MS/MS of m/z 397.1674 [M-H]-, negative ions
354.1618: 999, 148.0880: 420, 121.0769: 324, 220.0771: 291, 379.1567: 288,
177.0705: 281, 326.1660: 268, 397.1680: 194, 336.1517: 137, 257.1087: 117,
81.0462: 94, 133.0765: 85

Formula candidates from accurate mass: C24H22N4O2 (+1.0 ppm), C16H27ClN8S (-5.3 ppm), C13H24F2N6O6 (+5.4 ppm), C21H23F5N2 (-8.7 ppm); 105 CHNOPSFCl formulas within 10 ppm
Molecular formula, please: C24H22N4O2
What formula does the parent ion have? C24H21N4O2-
Calc. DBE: 16
Substructures: amide, benzene ring, piperidine, pyrazole, alkyne
Connectivity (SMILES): NC(=O)c1cc(C2CCCN(C(=O)c3ccc(C#Cc4ccccc4)cc3)C2)n[nH]1
Name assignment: 3-{1-[4-(2-phenylethynyl)benzoyl]piperidin-3-yl}-1H-pyrazole-5-carboxamide
MS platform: Bruker timsTOF Pro 2
CE: 40 eV
CCS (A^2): 213.5
